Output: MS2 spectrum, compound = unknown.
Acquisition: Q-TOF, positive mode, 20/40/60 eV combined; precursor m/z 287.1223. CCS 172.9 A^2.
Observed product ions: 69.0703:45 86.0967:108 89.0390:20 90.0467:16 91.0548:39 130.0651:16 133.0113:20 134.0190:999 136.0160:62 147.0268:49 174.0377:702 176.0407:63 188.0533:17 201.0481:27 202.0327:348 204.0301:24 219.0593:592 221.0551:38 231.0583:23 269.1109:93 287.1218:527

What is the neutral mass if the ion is [M+H]+? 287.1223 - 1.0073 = 286.1150 Da.
Searched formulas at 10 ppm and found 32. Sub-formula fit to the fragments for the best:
C8H20ClFN6S +2.6 ppm, 67%
C10H17F3N2O4 +3.4 ppm, 63%
C16H18N2OS +3.6 ppm, 96%
C9H15FN8S +9.0 ppm, 65%
Evidence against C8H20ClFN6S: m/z 269.1109 is matched only by C16H17N2S+ from C16H18N2OS.
Top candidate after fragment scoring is C16H18N2OS at +3.6 ppm with RDBE 9.
Diagnostic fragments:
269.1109 C16H17N2S+, loss of water (H2O)
219.0593 C11H11N2OS+, loss of C5H8
202.0327 C11H8NOS+, loss of C5H11N
174.0377 C10H8NS+, loss of C6H11NO
86.0967 C5H12N+, loss of C11H7NOS
These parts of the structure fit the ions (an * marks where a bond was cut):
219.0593 *NC(=O)Cc1nc(-c2ccccc2)cs1
202.0327 *C(=O)Cc1nc(-c2ccccc2)cs1
174.0377 *Cc1nc(-c2ccccc2)cs1
86.0967 *NCC1(C)CC1
Structure: CC1(CNC(=O)Cc2nc(-c3ccccc3)cs2)CC1 (C16H18N2OS).
